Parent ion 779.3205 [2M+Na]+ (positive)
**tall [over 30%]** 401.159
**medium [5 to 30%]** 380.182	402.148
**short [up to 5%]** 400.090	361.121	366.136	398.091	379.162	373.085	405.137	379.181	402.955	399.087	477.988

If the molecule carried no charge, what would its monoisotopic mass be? 378.1667. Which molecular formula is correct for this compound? C19H21F3N4O. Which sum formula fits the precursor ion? C38H42F6N8NaO2+. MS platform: Bruker timsTOF Pro 2. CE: 40 eV.
